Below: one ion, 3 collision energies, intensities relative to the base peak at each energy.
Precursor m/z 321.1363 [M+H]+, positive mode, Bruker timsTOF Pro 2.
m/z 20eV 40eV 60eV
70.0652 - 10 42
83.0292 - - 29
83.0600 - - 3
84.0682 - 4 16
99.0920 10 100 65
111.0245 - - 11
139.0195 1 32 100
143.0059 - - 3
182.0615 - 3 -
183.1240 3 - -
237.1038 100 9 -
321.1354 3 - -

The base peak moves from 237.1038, C12H14FN2O2+, at the lowest energy to 139.0195, C7H4FO2+, at the highest.
Q: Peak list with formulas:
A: 237.1038 C12H14FN2O2+, 139.0195 C7H4FO2+, 111.0245 C6H4FO+, 99.0920 C5H11N2+, 84.0682 C4H8N2+, 83.0292 C5H4F+, 70.0652 C4H8N+
Q: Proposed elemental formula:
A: C15H17FN4O3
Q: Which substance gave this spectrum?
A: 3-fluoro-2-{4-[(3-methyl-1,2,4-oxadiazol-5-yl)methyl]piperazine-1-carbonyl}phenol
Q: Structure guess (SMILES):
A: Cc1noc(CN2CCN(C(=O)c3c(O)cccc3F)CC2)n1
